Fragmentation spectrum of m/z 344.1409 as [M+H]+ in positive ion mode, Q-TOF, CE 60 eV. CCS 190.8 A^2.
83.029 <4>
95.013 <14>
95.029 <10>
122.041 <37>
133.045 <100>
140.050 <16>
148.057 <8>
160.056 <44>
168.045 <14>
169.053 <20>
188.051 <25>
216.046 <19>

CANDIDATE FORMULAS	C20H22ClNO2 (-0.8 ppm), C18H18FN3O3 (+1.2 ppm), C12H24Cl2FN5O (-1.7 ppm), C15H22ClF4NO (+3.0 ppm), C13H27ClFN3S2 (+5.0 ppm); 57 CHNOPSFCl formulas within 10 ppm
FORMULA	C18H18FN3O3
PRECURSOR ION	C18H19FN3O3+
FRAGMENTS	188.051 C11H7FNO+; 169.053 C11H7NO+; 160.056 C10H7FN+
RDBE	11
SMILES	O=C1CCCC(CNC(=O)c2ccc(Oc3ccccc3F)nc2)N1
NAME	6-(2-fluorophenoxy)-N-{[(2R)-6-oxopiperidin-2-yl]methyl}pyridine-3-carboxamide
